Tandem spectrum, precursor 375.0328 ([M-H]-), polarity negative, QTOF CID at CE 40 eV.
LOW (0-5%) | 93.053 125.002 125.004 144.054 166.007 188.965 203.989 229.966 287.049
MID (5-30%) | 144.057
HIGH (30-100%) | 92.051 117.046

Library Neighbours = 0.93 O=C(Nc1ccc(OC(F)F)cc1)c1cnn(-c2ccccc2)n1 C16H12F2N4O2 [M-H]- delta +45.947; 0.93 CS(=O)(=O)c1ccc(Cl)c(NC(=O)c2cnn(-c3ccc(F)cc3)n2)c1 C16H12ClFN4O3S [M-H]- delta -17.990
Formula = C16H13ClN4O3S
Fragments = 203.989 C7H7ClNO2S-, 144.057 C8H6N3-, 92.051 C6H6N-
Smiles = CS(=O)(=O)c1ccc(Cl)c(NC(=O)c2cnn(-c3ccccc3)n2)c1
